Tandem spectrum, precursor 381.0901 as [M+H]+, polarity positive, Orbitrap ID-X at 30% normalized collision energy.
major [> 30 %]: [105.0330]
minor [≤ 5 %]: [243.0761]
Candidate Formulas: C12H17F5N2O4S (-0.3 ppm), C19H18ClFO5 (+0.4 ppm), C20H16N2O4S (-0.7 ppm), C12H24Cl2FN2O4P (-1.7 ppm), C14H22Cl2N4O2S (-3.2 ppm); 89 CHNOPSFCl formulas within 5 ppm
Formula: C20H16N2O4S
Smiles: O=C(CSc1nccn(-c2ccc3c(c2)OCCO3)c1=O)c1ccccc1
